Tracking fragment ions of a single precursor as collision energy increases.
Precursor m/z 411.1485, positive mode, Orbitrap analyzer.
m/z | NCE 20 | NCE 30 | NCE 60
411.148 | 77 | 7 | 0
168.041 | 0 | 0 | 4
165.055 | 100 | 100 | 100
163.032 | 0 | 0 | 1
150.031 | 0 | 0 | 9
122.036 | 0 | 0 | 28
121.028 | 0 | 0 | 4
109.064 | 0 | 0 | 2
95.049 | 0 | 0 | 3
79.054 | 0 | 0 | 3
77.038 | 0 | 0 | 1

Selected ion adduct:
[M+H]+
Which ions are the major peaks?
165.055 C9H9O3+
Which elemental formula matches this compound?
C21H22N4O3S
Propose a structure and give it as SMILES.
C1CN(c2ccc(-c3cccs3)nn2)CCN1C(=O)c1cccc(OC)c1OC
